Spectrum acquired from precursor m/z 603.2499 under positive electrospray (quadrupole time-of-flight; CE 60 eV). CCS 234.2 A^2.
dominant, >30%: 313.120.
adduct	[2M+Na]+
neutral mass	290.1300
formula	C12H22N2O4S
